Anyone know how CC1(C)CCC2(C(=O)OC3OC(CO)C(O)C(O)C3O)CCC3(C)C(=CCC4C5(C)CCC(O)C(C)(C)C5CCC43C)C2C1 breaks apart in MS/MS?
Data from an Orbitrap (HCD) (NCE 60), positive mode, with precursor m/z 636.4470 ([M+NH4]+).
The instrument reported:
95.0851 80
107.0852 52
109.1008 50
119.0852 43
121.1008 62
133.1008 46
135.1165 47
147.1163 36
163.1481 33
189.1637 63
191.1789 53
203.1794 100
